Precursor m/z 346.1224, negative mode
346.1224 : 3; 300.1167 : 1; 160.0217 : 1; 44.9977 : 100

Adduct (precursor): [M+HCOO]-. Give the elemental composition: C16H19N3OS. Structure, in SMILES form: O=C(NCc1ccnc(-c2ccsc2)c1)NC1CCCC1. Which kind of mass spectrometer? Orbitrap ID-X. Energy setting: merged NCE 15/20/60.
